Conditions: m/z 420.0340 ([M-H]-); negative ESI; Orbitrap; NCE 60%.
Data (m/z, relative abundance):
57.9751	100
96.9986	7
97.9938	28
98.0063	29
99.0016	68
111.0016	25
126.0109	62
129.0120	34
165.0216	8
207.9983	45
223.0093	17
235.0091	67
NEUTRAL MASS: 421.0419
FORMULA: C19H17Cl2N3O2S
RDBE: 12
GROUPS: amide, alcohol, thioether, benzene ring, imidazole, aryl chloride
SMILES: O=C(CSc1ncc(CO)n1Cc1ccc(Cl)cc1)Nc1cccc(Cl)c1
